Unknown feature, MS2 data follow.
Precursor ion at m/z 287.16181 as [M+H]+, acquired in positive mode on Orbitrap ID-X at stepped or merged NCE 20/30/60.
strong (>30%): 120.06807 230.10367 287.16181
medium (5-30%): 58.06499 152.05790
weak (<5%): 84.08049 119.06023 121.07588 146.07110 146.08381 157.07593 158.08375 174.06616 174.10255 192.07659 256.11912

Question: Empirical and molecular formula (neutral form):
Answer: C14H18N6O
Question: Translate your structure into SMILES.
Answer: N(C(=O)c1ccnc(N2CCN(C)CC2)c1)c1cn[nH]c1
